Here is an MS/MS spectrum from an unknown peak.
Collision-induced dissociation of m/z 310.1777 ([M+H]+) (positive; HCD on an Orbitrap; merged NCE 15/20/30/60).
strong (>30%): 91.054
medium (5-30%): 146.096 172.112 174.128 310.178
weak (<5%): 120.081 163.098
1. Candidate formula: C16H19N7
2. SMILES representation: n1nc2ccc(NC3CCN(Cc4ccccc4)CC3)nn2n1
